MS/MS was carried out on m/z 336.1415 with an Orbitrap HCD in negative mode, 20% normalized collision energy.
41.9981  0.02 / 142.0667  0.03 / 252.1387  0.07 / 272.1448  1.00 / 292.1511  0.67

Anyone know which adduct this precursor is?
[M-H]-
MolecularFormula:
C18H21F2NO3
What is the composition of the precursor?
C18H20F2NO3-
Give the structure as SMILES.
C1CC(C(=O)N2CCC(C(=O)O)(c3ccccc3)C2)CCC1(F)F
